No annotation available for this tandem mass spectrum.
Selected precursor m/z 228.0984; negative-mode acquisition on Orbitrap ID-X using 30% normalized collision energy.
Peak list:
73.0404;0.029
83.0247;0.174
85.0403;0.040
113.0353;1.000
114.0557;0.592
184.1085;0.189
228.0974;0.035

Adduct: [M-H]-
Formula: C9H15N3O4
Groups: carboxylic acid; amide; primary amine; pyrrolidine
Smiles: NCC(=O)NCC(=O)N1CCCC1C(=O)O
Name: H-Gly-Gly-Pro-OH
